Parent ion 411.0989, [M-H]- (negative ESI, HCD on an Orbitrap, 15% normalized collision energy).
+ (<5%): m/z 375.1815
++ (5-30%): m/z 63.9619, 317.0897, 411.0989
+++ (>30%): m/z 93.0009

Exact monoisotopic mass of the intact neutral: 412.1068
From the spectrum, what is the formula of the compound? C19H19F3N2O3S
Main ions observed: 317.0897 C17H12F3N2O-; 93.0009 C2H5O2S-; 63.9619 O2S-
Propose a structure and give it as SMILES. CCS(=O)(=O)N1CCCc2cc(NC(=O)c3ccccc3C(F)(F)F)ccc21
